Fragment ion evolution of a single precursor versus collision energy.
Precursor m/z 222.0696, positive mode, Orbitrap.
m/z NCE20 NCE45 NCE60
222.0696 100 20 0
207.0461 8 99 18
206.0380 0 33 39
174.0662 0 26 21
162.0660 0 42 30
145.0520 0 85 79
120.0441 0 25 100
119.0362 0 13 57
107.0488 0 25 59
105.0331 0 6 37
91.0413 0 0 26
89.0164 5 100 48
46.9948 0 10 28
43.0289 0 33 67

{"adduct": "[M+H]+", "fragments": "207.0461 C9H9N3OS+; 206.0380 C9H8N3OS+; 174.0662 C9H8N3O+; 162.0660 C8H8N3O+; 107.0488 C7H7O+; 105.0331 C7H5O+; 46.9948 CH3S+", "formula": "C10H11N3OS", "smiles": "COc1ccccc1-c1nc(SC)n[nH]1"}
